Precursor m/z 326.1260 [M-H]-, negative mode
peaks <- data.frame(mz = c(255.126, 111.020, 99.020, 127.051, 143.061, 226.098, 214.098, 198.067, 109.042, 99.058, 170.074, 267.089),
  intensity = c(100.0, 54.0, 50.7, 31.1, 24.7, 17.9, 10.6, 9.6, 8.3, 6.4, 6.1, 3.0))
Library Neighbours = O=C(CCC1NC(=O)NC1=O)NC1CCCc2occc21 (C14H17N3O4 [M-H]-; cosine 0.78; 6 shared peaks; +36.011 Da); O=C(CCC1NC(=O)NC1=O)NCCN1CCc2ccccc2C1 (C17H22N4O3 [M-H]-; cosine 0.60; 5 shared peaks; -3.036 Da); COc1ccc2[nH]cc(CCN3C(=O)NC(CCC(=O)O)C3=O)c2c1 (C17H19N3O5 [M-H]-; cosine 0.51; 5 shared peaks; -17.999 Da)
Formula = C16H17N5O3
Smiles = O=C(CCC1NC(=O)NC1=O)NCc1ccc(-c2ccn[nH]2)cc1
Instrument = Bruker timsTOF Pro 2
Collision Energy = 40 eV
Ccs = 168.6
